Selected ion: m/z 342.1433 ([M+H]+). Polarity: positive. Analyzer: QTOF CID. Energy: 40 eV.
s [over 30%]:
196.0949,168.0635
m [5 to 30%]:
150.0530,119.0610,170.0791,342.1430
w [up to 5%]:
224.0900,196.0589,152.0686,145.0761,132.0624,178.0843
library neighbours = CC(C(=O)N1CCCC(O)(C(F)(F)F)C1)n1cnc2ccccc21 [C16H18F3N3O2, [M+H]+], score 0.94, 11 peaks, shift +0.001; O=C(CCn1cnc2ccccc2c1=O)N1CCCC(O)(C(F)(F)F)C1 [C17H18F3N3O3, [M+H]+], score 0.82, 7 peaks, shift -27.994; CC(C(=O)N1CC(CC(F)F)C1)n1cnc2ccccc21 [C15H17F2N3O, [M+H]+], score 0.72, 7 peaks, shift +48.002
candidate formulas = C8H20ClF4N7O (+1.8 ppm), C16H18F3N3O2 (+2.7 ppm), C10H20F5N3O4 (-4.0 ppm), C13H22F3N3O2S (-7.2 ppm), C14H17F6N3 (+9.8 ppm); 57 CHNOPSFCl formulas within 10 ppm
formula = C16H18F3N3O2
precursor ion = C16H19F3N3O2+
fragments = 224.0900 C9H13F3NO2+, 196.0949 C8H13F3NO+, 170.0791 C6H11F3NO+, 168.0635 C6H9F3NO+, 150.0530 C6H7F3N+
smiles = CC(C(=O)N1CCC(O)(C(F)(F)F)CC1)n1cnc2ccccc21
